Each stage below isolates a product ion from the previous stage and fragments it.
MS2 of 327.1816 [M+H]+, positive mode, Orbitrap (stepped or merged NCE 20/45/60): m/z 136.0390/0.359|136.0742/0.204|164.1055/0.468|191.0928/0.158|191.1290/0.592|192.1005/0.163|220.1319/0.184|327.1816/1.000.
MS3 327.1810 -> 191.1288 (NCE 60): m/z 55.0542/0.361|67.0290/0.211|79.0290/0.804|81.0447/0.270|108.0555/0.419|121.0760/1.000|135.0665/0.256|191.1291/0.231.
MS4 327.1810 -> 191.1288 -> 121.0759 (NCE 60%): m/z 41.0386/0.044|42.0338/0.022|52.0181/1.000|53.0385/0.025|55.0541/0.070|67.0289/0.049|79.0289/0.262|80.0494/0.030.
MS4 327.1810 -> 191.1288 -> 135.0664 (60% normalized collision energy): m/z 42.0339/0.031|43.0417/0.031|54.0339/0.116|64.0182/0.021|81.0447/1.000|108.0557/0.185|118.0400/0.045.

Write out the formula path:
C18H23N4O2+ -(C8H8O2)-> C10H15N4+ -(C4H8)-> C6H7N4+
State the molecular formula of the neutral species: C18H22N4O2. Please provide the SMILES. c1c(C)cccc1OC(C)C(=O)Nc1cc(N2CCCC2)ncn1.
